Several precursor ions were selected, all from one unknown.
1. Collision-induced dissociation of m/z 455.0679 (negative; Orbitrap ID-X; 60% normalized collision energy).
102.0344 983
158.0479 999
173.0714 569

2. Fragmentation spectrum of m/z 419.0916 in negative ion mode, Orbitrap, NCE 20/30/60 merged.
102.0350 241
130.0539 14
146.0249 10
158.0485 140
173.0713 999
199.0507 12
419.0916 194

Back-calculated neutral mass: 420.0985 from 455.0679 as [M+Cl]-, 420.0989 from 419.0916 as [M-H]-.
Give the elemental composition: C22H17ClN4O3
Fragment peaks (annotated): from the [M+Cl]- precursor, 173.0714 C10H9N2O-
Substance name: N-[3-chloro-4-(pyridin-4-yloxy)phenyl]-2-(3-methyl-4-oxo-3,4-dihydrophthalazin-1-yl)acetamide
What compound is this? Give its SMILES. n1ccc(Oc2ccc(NC(=O)Cc3nn(C)c(=O)c4ccccc34)cc2Cl)cc1
